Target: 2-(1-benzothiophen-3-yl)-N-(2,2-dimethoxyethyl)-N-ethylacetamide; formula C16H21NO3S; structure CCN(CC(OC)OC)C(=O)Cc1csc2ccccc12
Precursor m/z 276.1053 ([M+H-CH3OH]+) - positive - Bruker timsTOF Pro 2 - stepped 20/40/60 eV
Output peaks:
147.0269 100 C9H7S+
276.1057 45 C15H18NO2S+
102.0918 27 C5H12NO+
216.0845 10 C13H14NS+
103.0547 6
115.0547 3
177.0371 2 C10H9OS+
173.0416 2
